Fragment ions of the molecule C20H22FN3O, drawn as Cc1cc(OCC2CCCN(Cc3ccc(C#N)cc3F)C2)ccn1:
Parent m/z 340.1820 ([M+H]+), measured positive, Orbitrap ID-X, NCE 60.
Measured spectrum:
below 5% | 55.0541, 96.0806
5-30% | 231.1292
above 30% of base peak | 134.0398, 177.0821
